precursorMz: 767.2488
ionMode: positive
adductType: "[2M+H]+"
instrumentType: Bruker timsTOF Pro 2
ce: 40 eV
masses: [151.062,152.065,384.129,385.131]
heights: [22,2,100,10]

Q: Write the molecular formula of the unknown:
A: C16H16F3N5O3
Q: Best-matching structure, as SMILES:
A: COC(=O)c1ccc(C(NC(=O)c2nc3n(n2)CCCN3)C(F)(F)F)cc1
